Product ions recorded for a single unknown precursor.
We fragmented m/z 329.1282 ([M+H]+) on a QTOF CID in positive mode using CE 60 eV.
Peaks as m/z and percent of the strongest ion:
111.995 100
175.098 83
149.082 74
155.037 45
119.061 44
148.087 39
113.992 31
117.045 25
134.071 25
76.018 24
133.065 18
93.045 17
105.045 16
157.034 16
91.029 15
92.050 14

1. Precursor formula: C16H18ClN6+
2. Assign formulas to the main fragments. 175.098 C9H11N4+; 149.082 C7H9N4+; 111.995 C5H3ClN+
3. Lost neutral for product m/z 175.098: C7H7ClN2
4. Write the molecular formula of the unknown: C16H17ClN6
5. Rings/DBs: 11
6. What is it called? 3-[4-(5-chloropyridin-2-yl)piperazin-1-yl]-5,6-dimethylpyridazine-4-carbonitrile
7. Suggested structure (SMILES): Cc1nnc(N2CCN(c3ccc(Cl)cn3)CC2)c(C#N)c1C
